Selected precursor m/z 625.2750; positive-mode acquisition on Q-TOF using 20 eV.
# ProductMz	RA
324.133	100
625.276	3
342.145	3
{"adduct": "[2M+Na]+", "formula": "C16H19N3O3", "precursor_ion": "C32H38N6NaO6+"}
